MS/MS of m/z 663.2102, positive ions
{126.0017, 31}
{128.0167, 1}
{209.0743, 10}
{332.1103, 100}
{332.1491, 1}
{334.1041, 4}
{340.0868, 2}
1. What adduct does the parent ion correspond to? [2M+H]+
2. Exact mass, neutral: 331.1024
3. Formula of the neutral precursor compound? C13H21N3O3S2
4. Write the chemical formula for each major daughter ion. 209.0743 C10H13N2OS+, 126.0017 C5H4NOS+
5. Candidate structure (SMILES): CCCS(=O)(=O)NC1CCN(C(=O)c2csnc2C)CC1
6. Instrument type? Bruker timsTOF Pro 2
7. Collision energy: stepped 20/40/60 eV
8. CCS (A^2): 237.8
